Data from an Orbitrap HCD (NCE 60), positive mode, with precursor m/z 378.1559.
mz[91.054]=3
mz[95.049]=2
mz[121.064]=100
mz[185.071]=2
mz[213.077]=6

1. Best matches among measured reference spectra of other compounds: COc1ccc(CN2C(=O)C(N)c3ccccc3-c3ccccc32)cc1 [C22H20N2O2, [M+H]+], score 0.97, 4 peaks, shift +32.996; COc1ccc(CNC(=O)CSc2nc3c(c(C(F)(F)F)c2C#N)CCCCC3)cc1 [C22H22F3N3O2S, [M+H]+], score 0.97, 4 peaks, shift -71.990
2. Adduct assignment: [M+H]+
3. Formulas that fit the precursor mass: C20H19N5O3 (-0.4 ppm), C13H29Cl2N3O5 (+0.5 ppm), C11H25ClFN5O6 (+2.3 ppm), C17H26ClF2N3S (-4.7 ppm); 46 CHNOPSFCl formulas within 5 ppm
4. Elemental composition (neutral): C20H19N5O3
5. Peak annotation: 121.064 C8H9O+, 91.054 C7H7+
6. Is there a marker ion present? 121.064 = methoxybenzyl; 91.054 = benzyl/tropylium
7. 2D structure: n1[nH]c(Nc2ccccc2)c2c(=O)n(C)c(=O)n(Cc3ccc(OC)cc3)c12
